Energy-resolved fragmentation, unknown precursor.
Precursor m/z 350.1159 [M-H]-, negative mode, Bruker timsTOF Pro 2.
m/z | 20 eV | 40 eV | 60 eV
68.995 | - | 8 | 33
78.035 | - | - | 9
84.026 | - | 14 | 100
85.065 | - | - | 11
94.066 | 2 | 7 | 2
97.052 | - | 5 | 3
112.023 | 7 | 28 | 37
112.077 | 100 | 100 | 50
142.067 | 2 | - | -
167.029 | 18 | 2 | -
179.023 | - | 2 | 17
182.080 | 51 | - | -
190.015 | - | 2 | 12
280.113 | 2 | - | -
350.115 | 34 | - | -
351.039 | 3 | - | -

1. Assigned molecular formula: C14H20F3N3O2S
2. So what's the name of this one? N-[(5-ethyl-1,3-thiazol-2-yl)methyl]-2,2-dimethyl-6-(trifluoromethyl)morpholine-4-carboxamide
3. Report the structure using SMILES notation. CCc1cnc(CNC(=O)N2CC(C(F)(F)F)OC(C)(C)C2)s1
